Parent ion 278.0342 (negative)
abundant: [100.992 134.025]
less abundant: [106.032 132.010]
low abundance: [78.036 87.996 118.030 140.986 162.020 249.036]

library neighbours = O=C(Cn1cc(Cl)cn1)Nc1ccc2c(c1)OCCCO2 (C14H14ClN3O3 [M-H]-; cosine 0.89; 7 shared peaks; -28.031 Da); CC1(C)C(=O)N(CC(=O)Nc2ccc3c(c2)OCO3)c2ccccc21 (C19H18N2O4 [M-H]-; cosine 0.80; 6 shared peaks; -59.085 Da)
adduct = [M-H]-
neutral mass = 279.0411
candidate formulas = C12H10ClN3O3 (+1.5 ppm), C8H14ClF3NO2P (+4.3 ppm), C11H7F2N5S (+8.8 ppm); 45 CHNOPSFCl formulas within 10 ppm
formula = C12H10ClN3O3
groups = amide; benzene ring; pyrazole; aryl chloride
smiles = O=C(Cn1cc(Cl)cn1)Nc1ccc2c(c1)OCO2
instrument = Bruker timsTOF Pro 2
collision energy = 40 eV
ccs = 162.5
